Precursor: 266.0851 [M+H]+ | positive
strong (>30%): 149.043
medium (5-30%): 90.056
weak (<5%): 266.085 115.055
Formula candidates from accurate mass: C13H15NO3S (+2.1 ppm), C8H16ClN5OS (+5.3 ppm), C14H8FN5 (+5.5 ppm); 20 CHNOPSFCl formulas within 10 ppm
Which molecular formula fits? C13H15NO3S
Fragment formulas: 149.043 C9H9S+, 90.056 C3H8NO2+
Output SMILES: CC(NC(=O)C1SCCc2ccccc21)C(=O)O
Putative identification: (2R)-2-[(3,4-dihydro-1H-2-benzothiopyran-1-yl)formamido]propanoic acid
Which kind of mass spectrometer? Bruker timsTOF Pro 2
Energy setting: 20 eV
CCS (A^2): 155.0
